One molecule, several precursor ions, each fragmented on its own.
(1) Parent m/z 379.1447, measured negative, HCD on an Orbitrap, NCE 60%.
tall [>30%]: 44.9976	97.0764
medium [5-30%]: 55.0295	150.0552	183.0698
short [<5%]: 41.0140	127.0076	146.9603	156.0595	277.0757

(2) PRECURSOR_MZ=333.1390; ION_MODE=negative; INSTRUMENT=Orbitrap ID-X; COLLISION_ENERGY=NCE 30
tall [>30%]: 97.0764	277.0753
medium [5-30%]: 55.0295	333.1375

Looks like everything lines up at 334.1465 from 379.1447 as [M+HCOO]-; 334.1463 from 333.1390 as [M-H]- neutral.
formula: C16H22N4O2S
fragments: from the [M-H]- precursor, 277.0753 C12H13N4O2S-
smiles: CCCCn1c(CNC(=O)c2ccc(OC)cc2)nnc1SC
